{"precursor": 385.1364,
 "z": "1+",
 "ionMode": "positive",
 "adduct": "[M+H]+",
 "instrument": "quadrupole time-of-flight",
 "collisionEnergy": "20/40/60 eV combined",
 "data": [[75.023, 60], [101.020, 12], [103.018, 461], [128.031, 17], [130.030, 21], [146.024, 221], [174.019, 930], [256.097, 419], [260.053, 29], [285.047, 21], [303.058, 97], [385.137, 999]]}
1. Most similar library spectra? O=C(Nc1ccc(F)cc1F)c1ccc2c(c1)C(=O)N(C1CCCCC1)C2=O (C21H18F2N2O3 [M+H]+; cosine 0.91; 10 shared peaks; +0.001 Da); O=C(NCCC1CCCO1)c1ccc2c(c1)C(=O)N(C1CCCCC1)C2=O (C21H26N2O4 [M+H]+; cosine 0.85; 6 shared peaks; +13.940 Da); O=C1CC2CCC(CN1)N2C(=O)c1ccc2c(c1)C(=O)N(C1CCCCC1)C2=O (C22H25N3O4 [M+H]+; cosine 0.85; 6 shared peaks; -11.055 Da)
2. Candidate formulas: C16H16N8O4 (-0.9 ppm), C21H18F2N2O3 (+1.5 ppm), C12H21F5N2O6 (-7.4 ppm), C9H24ClF2N6O4P (+9.9 ppm); 135 CHNOPSFCl formulas within 10 ppm
3. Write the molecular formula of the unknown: C21H18F2N2O3
4. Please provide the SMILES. c12cc(C(=O)Nc3cc(F)ccc3F)ccc1C(=O)N(C1CCCCC1)C2=O
